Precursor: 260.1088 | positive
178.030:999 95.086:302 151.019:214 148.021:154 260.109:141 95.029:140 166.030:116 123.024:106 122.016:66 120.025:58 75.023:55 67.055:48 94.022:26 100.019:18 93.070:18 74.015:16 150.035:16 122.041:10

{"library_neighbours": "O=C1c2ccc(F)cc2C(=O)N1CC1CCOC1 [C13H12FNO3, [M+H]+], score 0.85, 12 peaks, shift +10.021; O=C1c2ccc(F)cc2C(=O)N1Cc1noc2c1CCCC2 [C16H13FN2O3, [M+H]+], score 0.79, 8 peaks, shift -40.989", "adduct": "[M+H-H2O]+", "formula": "C15H16FNO3", "smiles": "O=C1c2ccc(F)cc2C(=O)N1CC1(O)CCCCC1", "instrument": "Bruker timsTOF Pro 2", "collision_energy": "stepped 20/40/60 eV", "ccs": "152.8"}
